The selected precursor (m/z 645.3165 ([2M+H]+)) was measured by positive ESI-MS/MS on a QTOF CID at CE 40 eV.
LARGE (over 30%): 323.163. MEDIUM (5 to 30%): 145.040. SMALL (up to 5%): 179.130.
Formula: C17H18N6O
Smiles: O=C(c1ccc2[nH]cnc2c1)N1CCCN(c2cccnn2)CC1
